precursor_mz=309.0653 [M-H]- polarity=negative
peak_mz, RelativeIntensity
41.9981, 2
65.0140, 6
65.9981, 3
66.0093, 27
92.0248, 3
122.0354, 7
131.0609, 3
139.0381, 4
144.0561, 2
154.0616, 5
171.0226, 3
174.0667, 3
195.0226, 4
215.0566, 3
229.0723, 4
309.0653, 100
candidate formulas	C8H18F3N2O3PS (-0.7 ppm), C13H15N2O5P (+2.3 ppm), C10H16F2N4OS2 (-2.5 ppm), C12H14N4O4S (-3.2 ppm), C10H19ClF3O3P (+4.3 ppm); 34 CHNOPSFCl formulas within 5 ppm
formula	C12H14N4O4S
fragments	154.0616 C6H8N3O2-; 139.0381 C5H5N3O2-; 122.0354 C5H4N3O-
class	Benzenoids > Benzene and substituted derivatives > Benzenesulfonamides
name	sulfadimethoxine
smiles	O=S(=O)(Nc1cc(OC)nc(OC)n1)c1ccc(N)cc1
instrument	Orbitrap ID-X
collision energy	NCE 20/45/60 merged
